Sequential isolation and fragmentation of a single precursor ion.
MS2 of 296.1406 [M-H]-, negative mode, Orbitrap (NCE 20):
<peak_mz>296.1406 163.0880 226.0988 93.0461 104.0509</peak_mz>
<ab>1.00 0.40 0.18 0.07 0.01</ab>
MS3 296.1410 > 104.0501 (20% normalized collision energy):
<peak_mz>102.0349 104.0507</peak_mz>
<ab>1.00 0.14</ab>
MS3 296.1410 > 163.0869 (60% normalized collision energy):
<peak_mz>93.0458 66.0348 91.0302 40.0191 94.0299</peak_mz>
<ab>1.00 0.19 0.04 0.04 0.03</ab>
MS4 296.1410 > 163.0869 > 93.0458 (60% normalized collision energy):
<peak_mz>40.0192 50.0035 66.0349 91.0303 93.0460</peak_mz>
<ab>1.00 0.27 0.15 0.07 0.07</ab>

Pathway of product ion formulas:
C17H18N3O2- -(C10H12N2O2)-> C7H6N-
C17H18N3O2- -(C8H7NO)-> C9H11N2O- -(C4H6O)-> C5H5N2-
Based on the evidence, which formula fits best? C17H19N3O2. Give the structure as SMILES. CC(C)C(=O)Nc1cc(C(=O)NCc2ccccc2)ccn1.
